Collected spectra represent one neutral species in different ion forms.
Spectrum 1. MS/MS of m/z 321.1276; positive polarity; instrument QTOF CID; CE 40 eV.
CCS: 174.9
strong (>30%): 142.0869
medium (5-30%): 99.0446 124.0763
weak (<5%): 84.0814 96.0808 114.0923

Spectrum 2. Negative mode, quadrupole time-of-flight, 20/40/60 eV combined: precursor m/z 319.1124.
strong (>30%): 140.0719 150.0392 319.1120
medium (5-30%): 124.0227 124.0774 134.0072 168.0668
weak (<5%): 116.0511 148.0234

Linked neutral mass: 320.1203 from 321.1276 as [M+H]+; 320.1197 from 319.1124 as [M-H]-
State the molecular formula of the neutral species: C16H20N2O3S. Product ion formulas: from the [M-H]- precursor, 168.0668 C8H10NO3-; 150.0392 C8H8NS-; 140.0719 C7H10NO2-; 134.0072 C7H4NS-; 124.0774 C7H10NO-. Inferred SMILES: O=C(O)C1CCCN(CC(=O)N2CCSc3ccccc32)C1.
